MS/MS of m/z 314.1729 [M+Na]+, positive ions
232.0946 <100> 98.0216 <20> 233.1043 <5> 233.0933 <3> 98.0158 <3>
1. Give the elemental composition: C17H25NO3
2. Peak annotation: 233.1043 C13H15NO3+, 232.0946 C11H15NNaO3+, 98.0216 C2H5NNaO2+
3. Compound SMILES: O=C(CNC(=O)C1C2C3CCC(C3)C12)OC1CCCCC1
4. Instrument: Bruker timsTOF Pro 2
5. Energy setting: 40 eV
6. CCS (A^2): 190.1
